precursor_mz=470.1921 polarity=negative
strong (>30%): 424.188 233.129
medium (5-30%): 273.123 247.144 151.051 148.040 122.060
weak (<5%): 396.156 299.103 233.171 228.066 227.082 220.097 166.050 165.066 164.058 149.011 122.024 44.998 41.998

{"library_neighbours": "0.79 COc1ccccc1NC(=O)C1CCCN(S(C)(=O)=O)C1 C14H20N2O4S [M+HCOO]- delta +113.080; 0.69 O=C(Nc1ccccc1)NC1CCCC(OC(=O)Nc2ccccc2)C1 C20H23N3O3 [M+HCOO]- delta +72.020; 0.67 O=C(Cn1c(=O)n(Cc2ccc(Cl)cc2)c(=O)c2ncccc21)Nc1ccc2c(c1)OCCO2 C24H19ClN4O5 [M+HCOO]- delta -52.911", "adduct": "[M+HCOO]-", "neutral_mass": "425.1951", "candidate_formulas": "C16H32FN5O3S2 (+2.0 ppm), C23H27N3O5 (-2.8 ppm), C25H29FNO2P (+4.5 ppm); 62 CHNOPSFCl formulas within 5 ppm", "formula": "C23H27N3O5", "neutral_losses": "CH2O2 (formic acid from the adduct) to 424.188", "smiles": "O=C(Cn1c2c(c(=O)n(C3CCCCC3)c1=O)CCC2)Nc1ccc2c(c1)OCCO2", "instrument": "Orbitrap ID-X", "collision_energy": "merged NCE 15/20/60"}
